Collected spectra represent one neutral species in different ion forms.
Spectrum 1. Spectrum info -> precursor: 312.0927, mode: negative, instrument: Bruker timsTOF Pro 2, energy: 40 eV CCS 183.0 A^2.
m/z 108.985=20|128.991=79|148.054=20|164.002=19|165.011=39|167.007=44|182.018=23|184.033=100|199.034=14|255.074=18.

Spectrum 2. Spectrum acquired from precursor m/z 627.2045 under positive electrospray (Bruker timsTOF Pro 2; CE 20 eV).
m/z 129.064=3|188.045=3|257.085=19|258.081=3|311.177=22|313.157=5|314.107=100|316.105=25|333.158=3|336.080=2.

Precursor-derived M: 313.1000 from 312.0927 as [M-H]-, 313.0986 from 627.2045 as [2M+H]+.
Top-ranked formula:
C14H17ClFN3O2
MS2 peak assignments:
from the [2M+H]+ precursor, 314.107 C14H18ClFN3O2+; 257.085 C12H15ClFN2O+
Any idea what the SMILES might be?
CNC(=O)NCCC(=O)NC1CC1c1ccc(Cl)c(F)c1
